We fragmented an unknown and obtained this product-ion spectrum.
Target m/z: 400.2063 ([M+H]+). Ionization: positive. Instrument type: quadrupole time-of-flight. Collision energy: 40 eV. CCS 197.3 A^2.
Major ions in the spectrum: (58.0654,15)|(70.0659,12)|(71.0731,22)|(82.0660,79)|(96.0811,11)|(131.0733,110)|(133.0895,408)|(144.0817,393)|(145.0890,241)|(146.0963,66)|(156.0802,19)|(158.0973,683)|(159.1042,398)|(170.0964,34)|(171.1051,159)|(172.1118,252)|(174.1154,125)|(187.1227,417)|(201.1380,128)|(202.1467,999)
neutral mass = 399.1980
fragments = 202.1467 C13H18N2+, 187.1227 C12H15N2+, 158.0973 C11H12N+
formula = C22H29N3O2S
rdbe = 10
groups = tertiary amine, aniline nitrogen, sulfonamide, benzene ring, piperidine
smiles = Cc1ccc2c(c1)C1CN(C)CCC1N2S(=O)(=O)c1ccc(C)c(N(C)C)c1
